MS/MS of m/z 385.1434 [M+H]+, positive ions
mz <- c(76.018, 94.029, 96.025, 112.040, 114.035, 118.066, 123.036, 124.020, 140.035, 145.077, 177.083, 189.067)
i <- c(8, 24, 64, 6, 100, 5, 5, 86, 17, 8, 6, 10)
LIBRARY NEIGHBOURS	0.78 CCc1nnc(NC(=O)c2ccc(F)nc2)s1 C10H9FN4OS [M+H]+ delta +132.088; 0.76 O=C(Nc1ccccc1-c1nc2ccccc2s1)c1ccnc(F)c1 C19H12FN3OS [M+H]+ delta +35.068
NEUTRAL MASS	384.1346
FORMULA	C18H17FN6O3
SMILES	CCN(CCc1cn(-c2cncc(C(=O)O)c2)nn1)C(=O)c1cncc(F)c1
INSTRUMENT	Orbitrap ID-X
COLLISION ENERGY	60% (normalized)
